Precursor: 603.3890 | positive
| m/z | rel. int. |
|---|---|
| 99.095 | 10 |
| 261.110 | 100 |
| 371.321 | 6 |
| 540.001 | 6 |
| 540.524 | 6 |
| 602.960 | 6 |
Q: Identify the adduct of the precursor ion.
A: [2M+Na]+
Q: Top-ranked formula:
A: C17H26N2O2
Q: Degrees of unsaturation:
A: 6
Q: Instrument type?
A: Bruker timsTOF Pro 2
Q: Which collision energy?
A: 20/40/60 eV combined
Q: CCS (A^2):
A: 236.7
